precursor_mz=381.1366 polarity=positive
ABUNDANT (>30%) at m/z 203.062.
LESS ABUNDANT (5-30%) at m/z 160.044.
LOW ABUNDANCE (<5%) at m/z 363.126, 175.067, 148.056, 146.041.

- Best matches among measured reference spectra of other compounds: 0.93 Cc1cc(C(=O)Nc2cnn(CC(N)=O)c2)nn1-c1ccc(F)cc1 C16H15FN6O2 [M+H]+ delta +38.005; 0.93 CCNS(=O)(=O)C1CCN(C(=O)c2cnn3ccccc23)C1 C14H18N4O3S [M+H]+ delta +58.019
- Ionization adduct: [M+H]+
- Give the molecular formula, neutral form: C20H17FN4O3
- Propose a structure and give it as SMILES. Cc1cc(F)ccc1-n1ccc(C(=O)Nc2ccc3c(c2)NC(=O)C(C)O3)n1
- MS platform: Bruker timsTOF Pro 2
- CE: 40 eV
- CCS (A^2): 198.8
